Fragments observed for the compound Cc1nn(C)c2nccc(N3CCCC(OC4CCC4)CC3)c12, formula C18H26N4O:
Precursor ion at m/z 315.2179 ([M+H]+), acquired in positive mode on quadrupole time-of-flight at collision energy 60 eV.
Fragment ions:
- BIG PEAKS, 30-100%: 147.080,162.103,175.099 [C9H11N4+],201.114 [C11H13N4+],243.161 [C14H19N4+]
- MID-SIZE PEAKS, 5-30%: 104.050,132.056 [C7H6N3+],146.073 [C8H8N3+],161.095,163.101,173.084 [C9H9N4+],174.101 [C10H12N3+],187.099 [C10H11N4+],188.109,189.114 [C10H13N4+],203.130 [C11H15N4+],215.130 [C12H15N4+],229.146 [C13H17N4+]
- SMALL PEAKS, 0-5%: 161.083 [C8H9N4+]
